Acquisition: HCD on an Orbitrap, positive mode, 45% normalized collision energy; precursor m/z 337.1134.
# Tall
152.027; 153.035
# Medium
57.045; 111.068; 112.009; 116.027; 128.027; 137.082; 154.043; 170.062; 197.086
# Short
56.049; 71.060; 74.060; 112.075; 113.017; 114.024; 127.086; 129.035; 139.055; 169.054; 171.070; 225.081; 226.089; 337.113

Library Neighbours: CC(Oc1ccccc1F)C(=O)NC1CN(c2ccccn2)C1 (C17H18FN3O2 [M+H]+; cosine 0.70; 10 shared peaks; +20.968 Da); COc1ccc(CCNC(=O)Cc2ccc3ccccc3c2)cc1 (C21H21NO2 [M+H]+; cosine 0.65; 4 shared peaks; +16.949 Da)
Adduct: [M+H]+
Candidate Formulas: C9H23Cl2FN6S (-1.4 ppm), C13H20O10 (+1.4 ppm), C15H17FN4O2S (+1.5 ppm), C13H22FN2O3PS (-3.4 ppm); 36 CHNOPSFCl formulas within 5 ppm
Formula: C15H17FN4O2S
Precursor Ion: C15H18FN4O2S+
Fragments: 154.043 C6H8N3S+; 153.035 C8H6FO2+; 152.027 C6H6N3S+
Smiles: Cc1nnc(N2CC(NC(=O)C(C)Oc3ccccc3F)C2)s1
